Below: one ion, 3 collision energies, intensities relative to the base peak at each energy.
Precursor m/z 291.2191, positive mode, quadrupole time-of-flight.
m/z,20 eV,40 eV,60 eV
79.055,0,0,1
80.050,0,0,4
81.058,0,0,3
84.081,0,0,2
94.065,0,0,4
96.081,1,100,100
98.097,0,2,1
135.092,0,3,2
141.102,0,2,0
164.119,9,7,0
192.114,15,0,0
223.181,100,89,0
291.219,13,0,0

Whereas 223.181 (C13H23N2O+) is the most intense fragment under gentle conditions, 96.081 (C6H10N+) prevails under harsh ones.
Adduct: [M+H]+
Fragments: 223.181 C13H23N2O+; 192.114 C10H14N3O+; 96.081 C6H10N+
Formula: C16H26N4O
Smiles: N(C(=O)CN1CCCCC1c1ncc[nH]1)C1CCCCC1
